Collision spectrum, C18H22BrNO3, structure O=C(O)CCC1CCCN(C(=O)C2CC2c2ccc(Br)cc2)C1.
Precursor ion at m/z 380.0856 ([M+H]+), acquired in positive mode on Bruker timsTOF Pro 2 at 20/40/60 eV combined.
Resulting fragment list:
144.057  1.00 C10H8O+
140.107  0.39 C8H14NO+
116.062  0.23 C9H8+
96.081  0.15 C6H10N+
380.086  0.14 C18H23BrNO3+
158.118  0.14 C8H16NO2+
115.054  0.12 C9H7+
222.975  0.06 C10H8BrO+
CCS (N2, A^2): 180.8
